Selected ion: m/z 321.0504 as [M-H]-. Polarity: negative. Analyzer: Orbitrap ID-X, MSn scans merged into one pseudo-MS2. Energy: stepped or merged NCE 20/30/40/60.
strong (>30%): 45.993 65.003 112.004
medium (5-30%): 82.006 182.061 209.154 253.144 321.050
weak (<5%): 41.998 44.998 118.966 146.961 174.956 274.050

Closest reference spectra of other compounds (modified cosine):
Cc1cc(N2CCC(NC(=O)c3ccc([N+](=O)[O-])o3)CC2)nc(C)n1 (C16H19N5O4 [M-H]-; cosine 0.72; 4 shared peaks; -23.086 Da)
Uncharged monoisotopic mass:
322.0590
Deduce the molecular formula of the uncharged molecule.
C17H10N2O5
Key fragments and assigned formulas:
182.061 C12H8NO-; 112.004 C4H2NO3-; 82.006 C4H2O2-; 65.003 C4HO-; 45.993 NO2-
Translate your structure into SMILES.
O=C(Nc1ccc2c(c1)oc1ccccc12)c1ccc([N+](=O)[O-])o1
